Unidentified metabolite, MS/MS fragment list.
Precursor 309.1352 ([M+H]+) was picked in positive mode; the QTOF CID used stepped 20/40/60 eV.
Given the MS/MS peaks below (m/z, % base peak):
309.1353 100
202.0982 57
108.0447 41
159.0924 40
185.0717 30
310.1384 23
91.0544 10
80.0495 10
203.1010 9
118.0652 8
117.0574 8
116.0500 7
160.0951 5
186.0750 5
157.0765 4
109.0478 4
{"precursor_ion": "C17H17N4O2+", "formula": "C17H16N4O2", "rdbe": "12", "smiles": "Cc1cc(C(=O)NCc2ccc(O)nc2)nn1-c1ccccc1", "name": "N-[(6-hydroxypyridin-3-yl)methyl]-5-methyl-1-phenyl-1H-pyrazole-3-carboxamide"}
